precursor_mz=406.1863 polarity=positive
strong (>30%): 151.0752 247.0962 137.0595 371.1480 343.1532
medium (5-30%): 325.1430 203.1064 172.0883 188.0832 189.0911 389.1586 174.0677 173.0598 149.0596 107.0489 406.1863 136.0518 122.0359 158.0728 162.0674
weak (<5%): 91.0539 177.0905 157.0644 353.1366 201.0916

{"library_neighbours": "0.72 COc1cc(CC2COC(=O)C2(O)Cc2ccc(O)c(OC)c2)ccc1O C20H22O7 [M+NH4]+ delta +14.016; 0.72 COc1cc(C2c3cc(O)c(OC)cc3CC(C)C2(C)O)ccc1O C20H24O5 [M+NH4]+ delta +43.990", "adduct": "[M+NH4]+", "formula": "C21H24O7", "fragments": "371.1480 C21H23O6+, 343.1532 C20H23O5+, 325.1430 C20H21O4+, 247.0962 C14H15O4+, 203.1064 C13H15O2+, 172.0883 C12H12O+, 151.0752 C9H11O2+, 137.0595 C8H9O2+", "class": "Furanoid lignans", "np_class": "Shikimates and Phenylpropanoids / Lignans", "name": "Trachelogenin", "smiles": "c1(OC)ccc(CC2COC(=O)C2(O)Cc2ccc(O)c(OC)c2)cc1OC", "reported_from": "Ipomoea cairica, Trachelospermum axillare and 3 more", "instrument": "Orbitrap ID-X", "collision_energy": "stepped or merged NCE 15/20/60"}
